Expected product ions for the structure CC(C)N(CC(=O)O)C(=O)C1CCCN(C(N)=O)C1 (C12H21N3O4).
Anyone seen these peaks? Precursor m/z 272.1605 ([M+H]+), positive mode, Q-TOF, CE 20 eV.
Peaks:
peaks:
  255.1345: 100  # C12H19N2O4+
  155.0821: 39  # C7H11N2O2+
  156.0687: 15
  227.1399: 14  # C11H19N2O3+
  272.1615: 11  # C12H22N3O4+
  72.0811: 9  # C4H10N+
  127.0872: 9  # C6H11N2O+
  254.1509: 8  # C12H20N3O3+
  167.0823: 8  # C8H11N2O2+
  112.0759: 6  # C6H10NO+
  84.0811: 4  # C5H10N+
  195.0773: 3  # C9H11N2O3+
  185.0926: 2  # C8H13N2O3+
  128.0710: 2  # C6H10NO2+
  213.0875: 2  # C9H13N2O4+
CCS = 160.0
